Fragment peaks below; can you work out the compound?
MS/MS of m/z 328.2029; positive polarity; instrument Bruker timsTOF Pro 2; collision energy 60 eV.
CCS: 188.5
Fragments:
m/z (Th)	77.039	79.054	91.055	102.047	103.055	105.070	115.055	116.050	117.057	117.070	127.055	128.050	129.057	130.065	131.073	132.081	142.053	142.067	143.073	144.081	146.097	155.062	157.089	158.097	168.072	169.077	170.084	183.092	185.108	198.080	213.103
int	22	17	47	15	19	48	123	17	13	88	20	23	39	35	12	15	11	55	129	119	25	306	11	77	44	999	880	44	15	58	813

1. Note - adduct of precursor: [M+H]+
2. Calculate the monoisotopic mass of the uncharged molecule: 327.1947
3. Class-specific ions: 77.039 = phenyl
4. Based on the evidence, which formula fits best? C19H25N3O2
5. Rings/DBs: 9
6. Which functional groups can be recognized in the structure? amide; alcohol; benzene ring; piperidine; pyrazole
7. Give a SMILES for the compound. Cc1cc(C)cc(-n2nc(C(=O)N3CCC(C)(O)CC3)cc2C)c1
